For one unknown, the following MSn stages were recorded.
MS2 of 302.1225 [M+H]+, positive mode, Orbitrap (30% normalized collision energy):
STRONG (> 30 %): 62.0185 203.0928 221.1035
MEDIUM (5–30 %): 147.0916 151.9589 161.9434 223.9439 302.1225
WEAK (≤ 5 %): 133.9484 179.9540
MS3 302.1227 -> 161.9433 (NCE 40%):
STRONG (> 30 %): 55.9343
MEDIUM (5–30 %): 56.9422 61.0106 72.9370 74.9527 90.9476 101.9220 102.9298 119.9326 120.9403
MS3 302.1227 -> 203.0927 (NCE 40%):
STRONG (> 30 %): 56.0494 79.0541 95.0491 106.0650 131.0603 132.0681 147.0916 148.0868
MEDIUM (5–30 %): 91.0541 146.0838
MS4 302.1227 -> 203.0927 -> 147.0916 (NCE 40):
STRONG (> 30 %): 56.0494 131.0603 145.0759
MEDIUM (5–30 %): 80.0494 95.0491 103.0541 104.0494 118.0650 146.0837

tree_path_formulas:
C12H15F3N5O+ -(C2H4F3N)-> C10H11N4O+ -(CN2O)-> C9H11N2+
FORMULA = C12H14F3N5O
SMILES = Cc1nn(C)c(C)c1-c1cc(C(=O)NCC(F)(F)F)[nH]n1
